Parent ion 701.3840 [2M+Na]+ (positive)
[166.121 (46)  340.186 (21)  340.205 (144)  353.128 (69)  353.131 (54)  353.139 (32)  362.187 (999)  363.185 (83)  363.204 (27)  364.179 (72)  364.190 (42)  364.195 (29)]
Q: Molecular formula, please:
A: C17H29N3O2S
Q: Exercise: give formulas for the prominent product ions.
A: 362.187 C17H29N3NaO2S+; 166.121 C8H17NNaO+
Q: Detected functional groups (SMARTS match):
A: alcohol; urea; thiazole
Q: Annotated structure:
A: CC(C)Cc1ncc(CNC(=O)N(C)CC2CCCCC2O)s1
Q: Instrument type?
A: Bruker timsTOF Pro 2
Q: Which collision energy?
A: 40 eV
Q: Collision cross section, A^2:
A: 259.1
